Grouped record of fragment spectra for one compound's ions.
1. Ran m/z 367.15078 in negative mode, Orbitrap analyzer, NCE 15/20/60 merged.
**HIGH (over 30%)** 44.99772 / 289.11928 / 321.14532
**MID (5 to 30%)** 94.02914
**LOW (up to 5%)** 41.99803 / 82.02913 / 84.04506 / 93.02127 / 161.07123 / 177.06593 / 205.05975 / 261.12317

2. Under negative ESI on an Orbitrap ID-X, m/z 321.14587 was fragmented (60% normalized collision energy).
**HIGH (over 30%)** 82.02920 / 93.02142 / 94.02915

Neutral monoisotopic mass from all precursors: 322.1526 from 367.15078 as [M+HCOO]-, 322.1531 from 321.14587 as [M-H]-.
Formula: C16H22N2O5
Fragments: from the [M+HCOO]- precursor, 321.14532 C16H21N2O5-, 289.11928 C15H17N2O4-, 261.12317 C14H17N2O3-, 94.02914 C5H4NO-, 44.99772 CHO2-
Smiles: COC(=O)CCCNC(=O)c1ccnc(OC2CCOCC2)c1
